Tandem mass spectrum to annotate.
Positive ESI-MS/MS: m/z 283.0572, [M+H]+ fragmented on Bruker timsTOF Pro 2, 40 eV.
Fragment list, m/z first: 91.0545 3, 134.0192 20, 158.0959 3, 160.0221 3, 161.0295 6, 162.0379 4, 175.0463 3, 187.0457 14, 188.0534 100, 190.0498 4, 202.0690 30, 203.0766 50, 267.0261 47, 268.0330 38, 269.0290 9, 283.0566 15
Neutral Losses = CH3 (a methyl radical) to 268.0330
Formula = C12H14N2O2S2
Smiles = CC(C)c1nc(-c2ccc(S(N)(=O)=O)cc2)cs1
